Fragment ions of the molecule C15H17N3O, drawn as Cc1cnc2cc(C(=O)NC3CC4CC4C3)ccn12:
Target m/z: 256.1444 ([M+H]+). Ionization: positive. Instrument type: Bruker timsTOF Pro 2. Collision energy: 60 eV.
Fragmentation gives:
(131.061;100)|(132.069;58)|(133.076;38)|(176.083;24)|(78.035;21)|(118.053;15)|(158.073;12)|(104.050;7)
